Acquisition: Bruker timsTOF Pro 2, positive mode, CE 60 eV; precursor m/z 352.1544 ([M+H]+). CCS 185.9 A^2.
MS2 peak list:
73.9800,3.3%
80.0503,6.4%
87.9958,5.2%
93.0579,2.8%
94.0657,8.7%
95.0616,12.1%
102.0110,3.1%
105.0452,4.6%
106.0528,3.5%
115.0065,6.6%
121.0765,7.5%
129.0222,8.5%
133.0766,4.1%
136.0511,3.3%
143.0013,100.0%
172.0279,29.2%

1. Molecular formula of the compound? C16H22ClN5O2
2. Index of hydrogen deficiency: 8
3. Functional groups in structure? methoxy, aniline nitrogen, pyrrolidine, pyrazole, pyrimidine, aryl chloride
4. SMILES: CCOCC1CN(c2nc(OC)ncc2Cl)CC1c1cnn(C)c1
